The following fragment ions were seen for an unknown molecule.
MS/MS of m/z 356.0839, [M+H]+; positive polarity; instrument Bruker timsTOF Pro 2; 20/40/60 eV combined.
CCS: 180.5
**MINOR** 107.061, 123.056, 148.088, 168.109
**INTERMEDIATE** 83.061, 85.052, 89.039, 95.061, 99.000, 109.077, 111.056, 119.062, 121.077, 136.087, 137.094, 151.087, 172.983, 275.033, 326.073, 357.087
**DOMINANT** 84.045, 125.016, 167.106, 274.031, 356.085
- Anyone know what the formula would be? C15H18ClN3O3S
- Substructures: sulfonamide, benzene ring, pyrazole, aryl chloride
- Elucidated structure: Cc1ccc(Cl)cc1S(=O)(=O)NC1CCOC1c1cnn(C)c1
